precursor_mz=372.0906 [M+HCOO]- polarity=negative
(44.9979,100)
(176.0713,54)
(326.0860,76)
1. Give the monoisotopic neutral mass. 327.0929
2. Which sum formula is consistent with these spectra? C18H17NO3S
3. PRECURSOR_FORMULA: C19H18NO5S-
4. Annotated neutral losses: CH2O2 (formic acid from the adduct) to 326.0860
5. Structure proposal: c1(C)ccccc1C(=O)NCC(O)c1ccc(-c2ccsc2)o1
6. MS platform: Orbitrap ID-X
7. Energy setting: merged NCE 15/20/60
